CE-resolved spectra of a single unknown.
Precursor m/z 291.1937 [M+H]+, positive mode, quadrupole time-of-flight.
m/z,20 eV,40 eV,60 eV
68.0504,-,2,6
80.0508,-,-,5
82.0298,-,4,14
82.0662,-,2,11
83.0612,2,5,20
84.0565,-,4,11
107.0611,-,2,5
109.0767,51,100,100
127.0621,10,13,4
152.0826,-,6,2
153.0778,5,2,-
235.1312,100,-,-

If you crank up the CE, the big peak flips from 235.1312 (C10H15N6O+) to 109.0767 (C6H9N2+).
FRAGMENTS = 235.1312 C10H15N6O+; 127.0621 C4H7N4O+; 109.0767 C6H9N2+; 84.0565 C3H6N3+; 83.0612 C4H7N2+
FORMULA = C14H22N6O
SMILES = Cc1nn(C(C)(C)C)cc1C(C)NC(=O)c1cnnn1C
